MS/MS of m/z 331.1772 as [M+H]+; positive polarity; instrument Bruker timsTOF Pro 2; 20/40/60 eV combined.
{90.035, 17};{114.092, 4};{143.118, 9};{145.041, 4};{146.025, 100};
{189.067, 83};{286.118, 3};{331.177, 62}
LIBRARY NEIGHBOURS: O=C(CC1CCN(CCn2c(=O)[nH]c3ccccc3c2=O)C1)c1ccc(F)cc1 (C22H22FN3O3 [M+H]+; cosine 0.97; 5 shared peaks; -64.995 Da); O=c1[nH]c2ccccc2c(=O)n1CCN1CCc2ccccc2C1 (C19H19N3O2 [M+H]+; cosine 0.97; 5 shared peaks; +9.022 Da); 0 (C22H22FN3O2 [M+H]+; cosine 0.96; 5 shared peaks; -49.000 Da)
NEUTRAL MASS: 330.1692
FORMULA: C17H22N4O3
FRAGMENTS: 286.118 C15H16N3O3+, 189.067 C10H9N2O2+, 145.041 C8H5N2O+, 143.118 C7H15N2O+, 114.092 C6H12NO+
GROUPS: amide; alcohol; benzene ring; pyrrolidine; pyrimidine
SMILES: CN(C)C(=O)C1CCN(c2nc3ccccc3c(=O)n2CCO)C1
